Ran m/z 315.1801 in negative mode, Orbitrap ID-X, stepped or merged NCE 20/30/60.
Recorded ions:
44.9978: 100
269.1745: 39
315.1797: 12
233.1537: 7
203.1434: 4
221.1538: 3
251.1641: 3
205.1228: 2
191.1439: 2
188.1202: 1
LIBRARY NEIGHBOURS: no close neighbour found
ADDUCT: [M+HCOO]-
FORMULA: C15H26O4
PRECURSOR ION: C16H27O6-
FRAGMENTS: 269.1745 C15H25O4-, 233.1537 C15H21O2-, 203.1434 C14H19O-
CLASS: Organic oxygen compounds > Organooxygen compounds > Alcohols and polyols
NP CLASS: Terpenoids / Sesquiterpenoids / Drimane sesquiterpenoids
GROUPS: alcohol
SMILES: CC1(C)CCCC2(C)C1C(O)C=C(CO)C2(O)CO
NAME: 12-Hydroxy-6-epi-albrassitriol
MAIN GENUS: Aspergillus
